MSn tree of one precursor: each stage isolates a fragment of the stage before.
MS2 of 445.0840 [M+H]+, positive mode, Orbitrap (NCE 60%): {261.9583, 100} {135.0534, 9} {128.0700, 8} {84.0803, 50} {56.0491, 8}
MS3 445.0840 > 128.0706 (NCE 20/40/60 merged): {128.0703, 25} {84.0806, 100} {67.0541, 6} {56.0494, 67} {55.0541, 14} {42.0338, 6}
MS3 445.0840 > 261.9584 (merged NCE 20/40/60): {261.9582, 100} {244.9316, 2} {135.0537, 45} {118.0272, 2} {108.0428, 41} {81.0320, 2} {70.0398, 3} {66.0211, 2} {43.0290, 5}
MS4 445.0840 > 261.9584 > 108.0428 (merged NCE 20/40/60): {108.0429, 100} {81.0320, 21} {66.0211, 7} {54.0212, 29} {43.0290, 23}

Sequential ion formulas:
C15H22IN6O2+ -(C9H12IN5)-> C6H10NO2+
C15H22IN6O2+ -(C10H17NO2)-> C5H5IN5+
- What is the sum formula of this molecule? C15H21IN6O2
- Structure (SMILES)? CC(C)(C)OC(=O)N1CCCC(n2nc(I)c3c(N)ncnc32)C1
